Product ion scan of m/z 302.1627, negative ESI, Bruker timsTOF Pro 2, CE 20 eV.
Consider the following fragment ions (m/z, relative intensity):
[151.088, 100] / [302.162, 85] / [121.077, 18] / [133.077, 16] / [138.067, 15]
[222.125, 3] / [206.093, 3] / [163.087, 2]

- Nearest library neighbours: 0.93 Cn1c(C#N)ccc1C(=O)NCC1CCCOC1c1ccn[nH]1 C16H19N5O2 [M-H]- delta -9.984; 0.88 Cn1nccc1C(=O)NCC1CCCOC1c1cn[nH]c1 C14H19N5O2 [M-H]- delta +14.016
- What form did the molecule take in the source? [M-H]-
- Exact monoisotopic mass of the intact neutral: 303.1695
- Which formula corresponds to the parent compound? C15H21N5O2
- Compound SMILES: Cc1cc(C(=O)NCC2CCCOC2c2ccn[nH]2)n(C)n1
